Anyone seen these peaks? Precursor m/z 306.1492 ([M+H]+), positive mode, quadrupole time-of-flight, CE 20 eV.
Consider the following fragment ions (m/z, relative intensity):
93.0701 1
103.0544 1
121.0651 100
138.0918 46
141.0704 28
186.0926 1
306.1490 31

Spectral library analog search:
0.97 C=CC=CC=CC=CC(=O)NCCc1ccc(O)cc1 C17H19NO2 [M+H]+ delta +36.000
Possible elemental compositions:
C20H19NO2 (+1.1 ppm), C14H25Cl2N3 (-2.1 ppm), C17H20FNO3 (-2.6 ppm); 29 CHNOPSFCl formulas within 10 ppm
Molecular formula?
C20H19NO2
Which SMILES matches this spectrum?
O=C(Cc1cccc2ccccc12)NCCc1ccc(O)cc1
